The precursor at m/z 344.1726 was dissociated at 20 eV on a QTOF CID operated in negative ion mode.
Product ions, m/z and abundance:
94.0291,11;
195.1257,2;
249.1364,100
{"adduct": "[M-H]-", "formula": "C17H23N5O3", "groups": "amide; pyridine; morpholine", "smiles": "CCCc1n[nH]c(C2CN(C(=O)CCn3ccccc3=O)CCO2)n1"}
